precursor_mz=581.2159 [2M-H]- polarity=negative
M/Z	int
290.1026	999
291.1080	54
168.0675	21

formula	C15H17NO5
rdbe	8
smiles	O=C(NC1CCC(C(=O)O)CC1)c1cccc2c1OCO2
instrument	Bruker timsTOF Pro 2
collision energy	40 eV
ccs	228.4
